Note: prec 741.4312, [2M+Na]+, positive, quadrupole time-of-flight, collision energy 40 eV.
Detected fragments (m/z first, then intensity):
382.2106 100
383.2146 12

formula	C20H29N3O3
fragments	382.2106 C20H29N3NaO3+
